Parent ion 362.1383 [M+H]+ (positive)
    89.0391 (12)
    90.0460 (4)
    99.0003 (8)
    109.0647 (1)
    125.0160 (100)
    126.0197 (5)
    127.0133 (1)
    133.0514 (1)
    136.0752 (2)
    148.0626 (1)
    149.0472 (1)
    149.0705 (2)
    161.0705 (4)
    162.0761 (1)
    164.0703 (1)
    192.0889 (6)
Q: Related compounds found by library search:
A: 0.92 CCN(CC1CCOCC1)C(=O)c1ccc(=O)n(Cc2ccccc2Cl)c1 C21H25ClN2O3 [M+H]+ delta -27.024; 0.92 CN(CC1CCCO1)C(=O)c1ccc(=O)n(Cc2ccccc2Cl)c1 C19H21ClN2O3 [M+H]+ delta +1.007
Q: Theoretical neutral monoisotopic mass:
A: 361.1306
Q: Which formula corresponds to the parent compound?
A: C17H20ClN5O2
Q: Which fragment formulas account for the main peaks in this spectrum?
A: 192.0889 C8H10N5O+; 125.0160 C7H6Cl+; 89.0391 C7H5+
Q: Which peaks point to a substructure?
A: 125.0160 = chlorobenzyl
Q: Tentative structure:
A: COCc1cc(N(CCCO)Cc2cccc(Cl)c2)n2ncnc2n1
Q: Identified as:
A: 3-{[(3-chlorophenyl)methyl][5-(methoxymethyl)-[1,2,4]triazolo[1,5-a]pyrimidin-7-yl]amino}propan-1-ol
Q: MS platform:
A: Bruker timsTOF Pro 2
Q: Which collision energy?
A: 60 eV
Q: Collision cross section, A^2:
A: 186.4
